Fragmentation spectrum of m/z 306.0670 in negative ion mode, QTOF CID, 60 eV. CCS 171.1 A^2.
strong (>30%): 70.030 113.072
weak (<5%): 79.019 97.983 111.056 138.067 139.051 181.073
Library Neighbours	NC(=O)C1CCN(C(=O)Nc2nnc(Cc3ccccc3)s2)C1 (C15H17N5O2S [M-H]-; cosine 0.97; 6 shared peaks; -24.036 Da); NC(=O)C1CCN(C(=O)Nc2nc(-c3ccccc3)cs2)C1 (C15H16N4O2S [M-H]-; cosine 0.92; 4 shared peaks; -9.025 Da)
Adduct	[M-H]-
Formula	C12H13N5O3S
Fragments	139.051 C6H7N2O2-, 113.072 C5H9N2O-, 70.030 C3H4NO-
Smiles	c1ccoc1-c1nnc(NC(=O)N2CCC(C(N)=O)C2)s1
